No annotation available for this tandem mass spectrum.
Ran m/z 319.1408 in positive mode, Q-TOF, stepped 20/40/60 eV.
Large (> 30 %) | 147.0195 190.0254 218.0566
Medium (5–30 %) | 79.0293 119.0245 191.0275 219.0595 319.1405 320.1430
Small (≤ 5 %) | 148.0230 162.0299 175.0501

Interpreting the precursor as [M+H]+ gives M = 319.1408 - 1.0073, i.e. 318.1335 Da.
44 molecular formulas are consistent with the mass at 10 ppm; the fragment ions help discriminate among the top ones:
C15H18N4O4 +2.3 ppm, 90%
C13H20F2N4OS +2.9 ppm, 67%
C10H19ClN8O2 +4.9 ppm, 66%
C14H21F2N2O2P +8.3 ppm, 68%
Result: C15H18N4O4 explains the most MS/MS signal at +2.3 ppm, RDBE 9.
How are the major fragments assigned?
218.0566 C10H8N3O3+, loss of C5H11NO
190.0254 C8H4N3O3+, loss of C7H15NO
175.0501 C9H7N2O2+, loss of C6H12N2O2
162.0299 C7H4N3O2+, loss of C8H15NO2
147.0195 C7H3N2O2+, loss of C8H16N2O2
The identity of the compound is CCn1c(=O)[nH]c(=O)c2cc(C(=O)NCC3CCOC3)cnc21, formula C15H18N4O4.
